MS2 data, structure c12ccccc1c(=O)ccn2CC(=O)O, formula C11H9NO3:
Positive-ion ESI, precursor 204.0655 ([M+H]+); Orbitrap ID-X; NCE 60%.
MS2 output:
MAJOR (>30%)	130.0650; 159.0678
MODERATE (5-30%)	158.0600; 117.0572; 146.0600; 145.0522; 104.0492; 104.0618
